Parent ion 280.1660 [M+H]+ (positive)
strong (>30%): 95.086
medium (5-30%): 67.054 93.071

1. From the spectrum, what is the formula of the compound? C14H21N3O3
2. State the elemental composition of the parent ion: C14H22N3O3+
3. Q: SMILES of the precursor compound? C(=O)(Nc1nccn(C)c1=O)C1(CCOC)CCCC1
4. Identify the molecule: 1-(2-methoxyethyl)-N-(4-methyl-3-oxo-3,4-dihydropyrazin-2-yl)cyclopentane-1-carboxamide
5. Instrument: Bruker timsTOF Pro 2
6. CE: 40 eV
7. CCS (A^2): 163.1
